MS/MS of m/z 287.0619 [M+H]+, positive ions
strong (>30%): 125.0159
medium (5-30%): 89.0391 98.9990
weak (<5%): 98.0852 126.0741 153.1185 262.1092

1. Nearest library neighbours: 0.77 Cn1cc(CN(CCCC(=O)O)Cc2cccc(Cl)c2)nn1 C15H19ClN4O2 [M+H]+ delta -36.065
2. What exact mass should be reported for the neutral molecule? 286.0543
3. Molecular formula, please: C12H15ClN2O2S
4. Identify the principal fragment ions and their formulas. 125.0159 C7H6Cl+, 89.0391 C7H5+
5. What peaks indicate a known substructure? 125.0159 = chlorobenzyl
6. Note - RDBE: 6
7. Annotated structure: CCC(CC#N)NS(=O)(=O)c1ccc(Cl)cc1C
8. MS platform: Bruker timsTOF Pro 2
9. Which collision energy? 40 eV
10. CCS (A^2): 223.9
